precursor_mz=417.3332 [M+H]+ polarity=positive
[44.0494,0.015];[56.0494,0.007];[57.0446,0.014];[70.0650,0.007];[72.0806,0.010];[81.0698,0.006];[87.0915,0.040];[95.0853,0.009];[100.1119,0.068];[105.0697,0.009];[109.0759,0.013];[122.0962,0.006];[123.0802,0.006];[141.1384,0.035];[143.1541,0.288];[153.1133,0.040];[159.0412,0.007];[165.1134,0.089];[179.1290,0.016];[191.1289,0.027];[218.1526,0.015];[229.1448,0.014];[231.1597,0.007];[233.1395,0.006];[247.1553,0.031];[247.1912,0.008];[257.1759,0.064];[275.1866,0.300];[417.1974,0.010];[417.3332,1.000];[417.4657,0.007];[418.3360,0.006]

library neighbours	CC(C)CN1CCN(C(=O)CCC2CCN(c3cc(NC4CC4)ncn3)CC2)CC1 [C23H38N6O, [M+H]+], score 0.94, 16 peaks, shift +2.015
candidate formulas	C23H48N2S2 (+0.1 ppm), C23H40N6O (-1.0 ppm), C28H42F2 (+1.1 ppm), C22H44N2O5 (+2.2 ppm), C25H49ClS (+3.8 ppm); 8 CHNOPSFCl formulas within 5 ppm
formula	C23H40N6O
precursor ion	C23H41N6O+
fragments	275.1866 C15H23N4O+; 257.1759 C15H21N4+; 165.1134 C8H13N4+; 143.1541 C8H19N2+; 100.1119 C6H14N+
name	1-(4-BUTYLPIPERAZIN-1-YL)-3-{1-[6-(PROPYLAMINO)PYRIMIDIN-4-YL]PIPERIDIN-4-YL}PROPAN-1-ONE
smiles	CCCCN1CCN(C(=O)CCC2CCN(c3cc(NCCC)ncn3)CC2)CC1
instrument	Orbitrap ID-X
collision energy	merged NCE 20/60
